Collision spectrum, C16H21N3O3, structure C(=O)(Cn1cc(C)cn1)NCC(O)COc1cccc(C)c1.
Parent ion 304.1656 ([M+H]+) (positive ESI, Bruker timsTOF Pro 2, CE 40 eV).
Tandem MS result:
91.054 (23) [C7H7+] / 95.061 (100) [C5H7N2+] / 105.070 (8) [C8H9+] / 117.070 (10) [C9H9+] / 119.086 (35) [C9H11+] / 129.070 (5) [C10H9+] / 132.058 (9) [C7H6N3+] / 147.081 (16) [C10H11O+]
